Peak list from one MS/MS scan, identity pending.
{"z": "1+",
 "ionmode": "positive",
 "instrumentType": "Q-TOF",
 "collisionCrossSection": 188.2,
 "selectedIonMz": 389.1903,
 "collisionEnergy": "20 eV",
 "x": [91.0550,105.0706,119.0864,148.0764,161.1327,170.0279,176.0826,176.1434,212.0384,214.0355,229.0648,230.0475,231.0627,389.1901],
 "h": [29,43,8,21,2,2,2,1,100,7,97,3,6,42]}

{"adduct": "[M+H]+", "precursor_ion": "C21H29N2O3S+", "diagnostic_ions": "91.0550 = benzyl/tropylium", "formula": "C21H28N2O3S", "rdbe": "9", "smiles": "CC(=O)Nc1cc(S(=O)(=O)NCC(Cc2ccccc2)C(C)C)ccc1C"}
